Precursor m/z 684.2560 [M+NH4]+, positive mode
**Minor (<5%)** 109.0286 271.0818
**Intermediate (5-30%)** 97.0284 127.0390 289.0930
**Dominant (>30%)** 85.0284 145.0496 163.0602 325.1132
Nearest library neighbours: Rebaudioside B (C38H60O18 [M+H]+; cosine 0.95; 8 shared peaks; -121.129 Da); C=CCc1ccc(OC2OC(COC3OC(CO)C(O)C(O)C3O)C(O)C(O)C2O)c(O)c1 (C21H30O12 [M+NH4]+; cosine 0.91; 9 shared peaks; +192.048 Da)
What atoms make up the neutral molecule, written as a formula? C24H42O21
Assign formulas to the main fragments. 325.1132 C12H21O10+; 289.0930 C12H17O8+; 271.0818 C12H15O7+; 163.0602 C6H11O5+; 145.0496 C6H9O4+; 127.0390 C6H7O3+; 97.0284 C5H5O2+; 85.0284 C4H5O2+
Degree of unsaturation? 4
Q: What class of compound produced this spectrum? Organooxygen compounds / Carbohydrates and carbohydrate conjugates
Predicted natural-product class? Carbohydrates / Saccharides
Which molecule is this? Isomaltotetraose
Suggested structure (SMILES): OCC1OC(OCC2OC(OCC3OC(OCC4OC(O)C(O)C(O)C4O)C(O)C(O)C3O)C(O)C(O)C2O)C(O)C(O)C1O
Detected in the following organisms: Lentinula edodes
Instrument: Orbitrap ID-X
Which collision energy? NCE 20
